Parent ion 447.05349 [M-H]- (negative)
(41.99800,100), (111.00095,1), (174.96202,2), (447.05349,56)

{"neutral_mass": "448.0608", "formula": "C19H17ClN4O5S", "precursor_ion": "C19H16ClN4O5S-", "fragments": "41.99800 CNO-", "smiles": "CCN1C(=O)COc2ccc(-c3noc(CNS(=O)(=O)c4ccc(Cl)cc4)n3)cc21", "instrument": "Orbitrap ID-X, MSn scans merged into one pseudo-MS2", "collision_energy": "stepped or merged NCE 20/30/40/60"}
